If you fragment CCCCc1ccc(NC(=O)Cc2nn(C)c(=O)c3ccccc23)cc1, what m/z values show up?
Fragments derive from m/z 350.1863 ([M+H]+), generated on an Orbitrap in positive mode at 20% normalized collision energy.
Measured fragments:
150.1276 <13%>[C10H16N+] 173.0710 <100%>[C10H9N2O+] 201.0659 <79%>[C11H9N2O2+] 332.1759 <7%>[C21H22N3O+] 350.1861 <51%>[C21H24N3O2+]
